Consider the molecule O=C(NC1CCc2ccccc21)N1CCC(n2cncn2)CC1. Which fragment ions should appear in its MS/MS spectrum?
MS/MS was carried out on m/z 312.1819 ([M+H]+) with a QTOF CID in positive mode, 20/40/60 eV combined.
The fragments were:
strong (>30%): 117.0703 179.0933 196.1198
medium (5-30%): 70.0396 84.0807 91.0537 115.0545 127.0868
CCS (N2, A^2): 164.4
